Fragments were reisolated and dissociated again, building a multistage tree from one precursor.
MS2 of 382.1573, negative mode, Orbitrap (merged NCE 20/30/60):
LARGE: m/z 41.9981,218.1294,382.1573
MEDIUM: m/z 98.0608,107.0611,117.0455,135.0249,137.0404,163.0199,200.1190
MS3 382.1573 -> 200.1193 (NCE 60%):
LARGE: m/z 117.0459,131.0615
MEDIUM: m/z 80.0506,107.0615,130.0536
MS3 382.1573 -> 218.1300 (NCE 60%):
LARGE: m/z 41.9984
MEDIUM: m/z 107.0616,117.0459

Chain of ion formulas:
C21H21FN3O3- -(C9H7FO3)-> C12H14N3-
C21H21FN3O3- -(C9H5FO2)-> C12H16N3O-
{"adduct": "[M-H]-", "formula": "C21H22FN3O3", "smiles": "NC(=O)C1CCN(c2ccccc2NC(=O)C2Cc3cc(F)ccc3O2)CC1"}
